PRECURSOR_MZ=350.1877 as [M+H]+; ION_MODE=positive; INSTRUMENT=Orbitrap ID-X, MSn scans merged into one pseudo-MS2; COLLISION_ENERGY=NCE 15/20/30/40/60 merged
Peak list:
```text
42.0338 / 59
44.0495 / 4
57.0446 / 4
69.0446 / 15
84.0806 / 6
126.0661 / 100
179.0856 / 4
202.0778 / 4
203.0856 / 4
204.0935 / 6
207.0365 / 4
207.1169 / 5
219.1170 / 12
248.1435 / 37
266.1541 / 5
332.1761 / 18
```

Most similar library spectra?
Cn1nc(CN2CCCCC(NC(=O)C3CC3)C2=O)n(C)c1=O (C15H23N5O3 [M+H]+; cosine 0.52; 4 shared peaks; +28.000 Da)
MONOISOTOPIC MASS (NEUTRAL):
349.1790
Possible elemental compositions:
C11H24FN9OS (-1.2 ppm), C14H23N9S (+2.0 ppm), C12H25FN7O2P (+3.7 ppm), C21H23N3O2 (+4.0 ppm); 20 CHNOPSFCl formulas within 5 ppm
Q: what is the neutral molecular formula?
C21H23N3O2
Assign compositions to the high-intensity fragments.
332.1761 C21H22N3O+, 248.1435 C18H18N+, 219.1170 C17H15+, 204.0935 C16H12+, 126.0661 C5H8N3O+, 84.0806 C5H10N+, 69.0446 C3H5N2+, 42.0338 C2H4N+
SMILES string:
C1CC(O)(c2ccc(-c3ccccc3)cc2)CCN1Cc1nc(C)no1
